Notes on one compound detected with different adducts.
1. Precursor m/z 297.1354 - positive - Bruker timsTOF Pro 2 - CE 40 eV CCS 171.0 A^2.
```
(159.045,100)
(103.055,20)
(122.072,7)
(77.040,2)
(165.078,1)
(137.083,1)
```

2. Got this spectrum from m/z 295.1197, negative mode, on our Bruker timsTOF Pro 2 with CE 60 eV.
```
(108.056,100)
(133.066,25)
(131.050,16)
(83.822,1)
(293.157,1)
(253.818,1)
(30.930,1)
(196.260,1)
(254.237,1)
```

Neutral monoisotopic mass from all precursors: 296.1281 from 297.1354 as [M+H]+; 296.1270 from 295.1197 as [M-H]-.
Which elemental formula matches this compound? C16H16N4O2
Assign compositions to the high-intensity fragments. from the [M+H]+ precursor, 159.045 C10H7O2+; 122.072 C6H8N3+; 103.055 C8H7+
Output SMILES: Cc1cccc2oc(C(=O)N3CCC(c4nnc[nH]4)C3)cc12
